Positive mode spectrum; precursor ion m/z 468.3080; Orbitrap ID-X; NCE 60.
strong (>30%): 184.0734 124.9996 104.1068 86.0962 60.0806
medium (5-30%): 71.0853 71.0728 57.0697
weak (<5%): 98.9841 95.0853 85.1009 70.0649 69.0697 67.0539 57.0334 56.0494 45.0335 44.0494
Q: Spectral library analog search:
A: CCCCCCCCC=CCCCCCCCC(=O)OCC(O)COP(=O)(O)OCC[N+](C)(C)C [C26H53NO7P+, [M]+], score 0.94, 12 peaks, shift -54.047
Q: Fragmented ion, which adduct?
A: [M]+
Q: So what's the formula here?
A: C22H47NO7P+
Q: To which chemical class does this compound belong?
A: Glycerophospholipids
Q: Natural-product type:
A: Fatty acids > Glycerophospholipids > Glycerophosphocholines
Q: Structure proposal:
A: CCCCCCCCCCCCCC(=O)OCC(O)COP(=O)(O)OCC[N+](C)(C)C
Q: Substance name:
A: 1-Myristoyl-sn-glycero-3-phosphocholine
Q: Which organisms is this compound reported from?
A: Homo sapiens
